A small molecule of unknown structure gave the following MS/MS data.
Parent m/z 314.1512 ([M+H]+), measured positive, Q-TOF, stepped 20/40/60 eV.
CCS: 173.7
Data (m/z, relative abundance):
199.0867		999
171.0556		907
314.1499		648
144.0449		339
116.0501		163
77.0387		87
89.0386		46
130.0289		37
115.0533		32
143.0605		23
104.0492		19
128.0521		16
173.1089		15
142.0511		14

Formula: C17H19N3O3
Smiles: CCn1ncc(C(=O)N2CC(C)(C(=O)O)C2)c1-c1ccccc1
